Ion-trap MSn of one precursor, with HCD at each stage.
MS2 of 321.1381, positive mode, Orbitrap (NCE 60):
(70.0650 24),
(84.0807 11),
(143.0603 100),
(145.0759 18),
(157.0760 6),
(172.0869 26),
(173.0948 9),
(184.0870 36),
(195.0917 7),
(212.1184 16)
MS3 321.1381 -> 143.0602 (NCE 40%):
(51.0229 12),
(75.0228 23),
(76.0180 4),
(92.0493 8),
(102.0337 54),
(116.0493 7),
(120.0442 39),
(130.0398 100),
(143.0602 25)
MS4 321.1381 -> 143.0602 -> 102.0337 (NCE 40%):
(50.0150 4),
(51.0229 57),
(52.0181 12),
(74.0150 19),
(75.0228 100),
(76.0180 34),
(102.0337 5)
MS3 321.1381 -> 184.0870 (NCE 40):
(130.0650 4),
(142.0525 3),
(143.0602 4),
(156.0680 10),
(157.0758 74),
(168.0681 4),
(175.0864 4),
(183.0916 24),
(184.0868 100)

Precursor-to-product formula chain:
C15H21N4O2S+ -(C6H14N2O2S)-> C9H7N2+ -(C2H3N)-> C7H4N+
C15H21N4O2S+ -(C4H11NO2S)-> C11H10N3+
ADDUCT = [M+H]+
FORMULA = C15H20N4O2S
SMILES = c1cccc2nc(C)c(N3CCC(N(C)S(C)(=O)=O)C3)nc12
NAME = N-methyl-N-[1-(3-methylquinoxalin-2-yl)pyrrolidin-3-yl]methanesulfonamide
